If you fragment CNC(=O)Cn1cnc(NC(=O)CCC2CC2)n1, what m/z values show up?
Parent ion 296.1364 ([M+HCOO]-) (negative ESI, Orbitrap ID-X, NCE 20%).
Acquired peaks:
250.131	100	C11H16N5O2-
44.998	38
97.052	17	C3H5N4-
137.072	14
68.025	6	C2H2N3-
154.073	2	C5H8N5O-
